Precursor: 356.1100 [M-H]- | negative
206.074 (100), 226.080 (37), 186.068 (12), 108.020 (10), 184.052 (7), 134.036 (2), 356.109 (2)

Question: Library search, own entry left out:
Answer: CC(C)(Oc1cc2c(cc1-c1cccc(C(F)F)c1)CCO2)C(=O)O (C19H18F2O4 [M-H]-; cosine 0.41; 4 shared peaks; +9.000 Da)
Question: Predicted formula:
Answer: C15H18ClF2N5O
Question: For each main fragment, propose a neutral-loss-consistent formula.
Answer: 226.080 C10H10F2N3O-, 206.074 C10H9FN3O-, 108.020 C4H2N3O-
Question: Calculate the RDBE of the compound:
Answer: 8
Question: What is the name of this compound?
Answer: 4-chloro-N-[3-(4,4-difluorocyclohexyl)-1H-pyrazol-5-yl]-1,5-dimethyl-1H-pyrazole-3-carboxamide
Question: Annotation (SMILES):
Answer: Cc1c(Cl)c(C(=O)Nc2cc(C3CCC(F)(F)CC3)n[nH]2)nn1C
Question: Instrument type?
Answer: Bruker timsTOF Pro 2
Question: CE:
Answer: 40 eV
Question: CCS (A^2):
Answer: 192.4
